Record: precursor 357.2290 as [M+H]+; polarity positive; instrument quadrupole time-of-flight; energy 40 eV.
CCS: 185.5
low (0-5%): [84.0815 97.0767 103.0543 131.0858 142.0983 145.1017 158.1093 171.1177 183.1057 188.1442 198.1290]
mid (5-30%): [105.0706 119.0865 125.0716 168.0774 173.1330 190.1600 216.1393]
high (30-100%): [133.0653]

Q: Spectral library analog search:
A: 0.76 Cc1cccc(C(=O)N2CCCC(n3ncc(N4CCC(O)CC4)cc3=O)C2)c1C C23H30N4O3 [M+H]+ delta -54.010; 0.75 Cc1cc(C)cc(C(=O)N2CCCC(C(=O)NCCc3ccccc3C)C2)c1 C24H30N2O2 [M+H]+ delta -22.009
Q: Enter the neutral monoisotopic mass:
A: 356.2212
Q: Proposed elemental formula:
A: C20H28N4O2
Q: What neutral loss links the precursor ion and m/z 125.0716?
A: C14H20N2O
Q: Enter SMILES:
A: Cc1noc(CCCNC(=O)N2CCCCC2c2cccc(C)c2C)n1
Q: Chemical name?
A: 2-(2,3-dimethylphenyl)-N-[3-(3-methyl-1,2,4-oxadiazol-5-yl)propyl]piperidine-1-carboxamide
